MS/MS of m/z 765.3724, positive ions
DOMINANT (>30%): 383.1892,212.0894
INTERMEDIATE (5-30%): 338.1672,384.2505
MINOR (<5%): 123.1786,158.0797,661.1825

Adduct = [2M+H]+
Formula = C18H24F2N4O3
Precursor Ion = C36H49F4N8O6+
Fragments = 383.1892 C18H25F2N4O3+, 338.1672 C17H22F2N3O2+
Smiles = O(c1ccc(N2CCCC(N3CCN(CC(N)=O)CC3)C2=O)cc1)C(F)F
Instrument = Bruker timsTOF Pro 2
Collision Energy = 60 eV
Ccs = 262.8
